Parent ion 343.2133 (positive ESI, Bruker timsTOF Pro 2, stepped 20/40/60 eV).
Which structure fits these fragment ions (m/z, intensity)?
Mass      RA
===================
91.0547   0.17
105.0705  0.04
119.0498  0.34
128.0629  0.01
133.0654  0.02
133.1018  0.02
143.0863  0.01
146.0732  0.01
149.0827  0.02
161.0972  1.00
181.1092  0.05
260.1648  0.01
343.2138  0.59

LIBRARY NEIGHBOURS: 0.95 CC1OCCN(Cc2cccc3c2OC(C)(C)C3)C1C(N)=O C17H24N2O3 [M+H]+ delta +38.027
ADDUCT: [M+H]+
CANDIDATE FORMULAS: C19H26N4O2 (+1.3 ppm), C16H32F2O3S (+5.8 ppm), C16H27F5N2 (-10.0 ppm); 34 CHNOPSFCl formulas within 10 ppm
FORMULA: C19H26N4O2
PRECURSOR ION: C19H27N4O2+
FRAGMENTS: 181.1092 C8H13N4O+, 161.0972 C11H13O+, 119.0498 C8H7O+, 105.0705 C8H9+, 91.0547 C7H7+
DIAGNOSTIC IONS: 91.0547 = benzyl/tropylium
GROUPS: methoxy, tertiary amine, benzene ring, pyrrolidine
SMILES: CC1(C)Cc2cccc(CN3CC(OC)CC3c3nc(C)n[nH]3)c2O1
